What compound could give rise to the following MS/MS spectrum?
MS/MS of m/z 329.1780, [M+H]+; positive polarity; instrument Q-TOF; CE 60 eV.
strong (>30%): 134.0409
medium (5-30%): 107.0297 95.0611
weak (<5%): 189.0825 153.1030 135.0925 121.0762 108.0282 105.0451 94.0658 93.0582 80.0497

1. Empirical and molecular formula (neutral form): C18H21FN4O
2. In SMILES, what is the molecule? COCC1CN(Cc2ccc(F)cc2C#N)CC1c1cnn(C)c1
